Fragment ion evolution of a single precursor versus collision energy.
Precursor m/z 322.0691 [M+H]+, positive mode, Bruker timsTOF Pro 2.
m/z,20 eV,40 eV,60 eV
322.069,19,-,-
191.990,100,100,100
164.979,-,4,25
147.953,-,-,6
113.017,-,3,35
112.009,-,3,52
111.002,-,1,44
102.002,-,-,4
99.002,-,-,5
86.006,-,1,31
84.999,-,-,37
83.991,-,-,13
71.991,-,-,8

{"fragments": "164.979 C3H5N2O2S2+; 113.017 C4H5N2S+; 112.009 C4H4N2S+; 111.002 C4H3N2S+; 86.006 C3H4NS+; 84.999 C3H3NS+; 83.991 C3H2NS+", "formula": "C14H15N3O2S2", "name": "2-(4-phenyl-1,2,3,6-tetrahydropyridin-1-yl)-1,3-thiazole-5-sulfonamide", "smiles": "NS(=O)(=O)c1cnc(N2CC=C(c3ccccc3)CC2)s1"}
